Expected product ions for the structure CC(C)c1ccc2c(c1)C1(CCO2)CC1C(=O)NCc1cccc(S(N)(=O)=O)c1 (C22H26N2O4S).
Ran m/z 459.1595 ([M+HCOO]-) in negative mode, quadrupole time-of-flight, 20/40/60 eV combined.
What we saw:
DOMINANT (over 30%): 413.1540 [C22H25N2O4S-]
INTERMEDIATE (5 to 30%): 201.1287 [C14H17O-]; 211.0189
MINOR (up to 5%): 183.0229 [C7H7N2O2S-]; 227.0497 [C9H11N2O3S-]; 237.0348
CCS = 206.9
